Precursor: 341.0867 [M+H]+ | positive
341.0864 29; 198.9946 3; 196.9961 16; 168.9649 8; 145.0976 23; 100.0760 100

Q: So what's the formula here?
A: C15H21BrN2O2
Q: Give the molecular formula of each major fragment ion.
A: 196.9961 C9H10Br+, 145.0976 C6H13N2O2+, 100.0760 C5H10NO+
Q: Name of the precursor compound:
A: N-[2-(2-bromophenyl)propan-2-yl]-4-methylmorpholine-3-carboxamide
Q: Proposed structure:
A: CN1CCOCC1C(=O)NC(C)(C)c1ccccc1Br
Q: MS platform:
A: Bruker timsTOF Pro 2
Q: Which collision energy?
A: 20 eV
Q: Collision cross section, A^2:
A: 168.1
